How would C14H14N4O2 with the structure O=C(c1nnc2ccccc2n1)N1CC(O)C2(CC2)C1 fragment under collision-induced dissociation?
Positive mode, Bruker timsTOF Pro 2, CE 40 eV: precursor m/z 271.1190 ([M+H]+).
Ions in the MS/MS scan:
{"masses": [75.0229,76.0183,77.0385,79.0543,92.0497,93.0567,94.0652,102.0339,122.0606,130.0402,132.0549,158.0354,175.0621,187.0615], "heights": [9,3,9,5,3,2,17,100,9,48,8,13,2,2], "label": ["C6H3+","C5H2N+","C6H5+","C6H7+","C6H6N+","C6H7N+","C6H8N+","C7H4N+","C7H8NO+","C7H4N3+","C7H6N3+","C8H4N3O+","C8H7N4O+","C9H7N4O+"]}
Ion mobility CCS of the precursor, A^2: 159.4
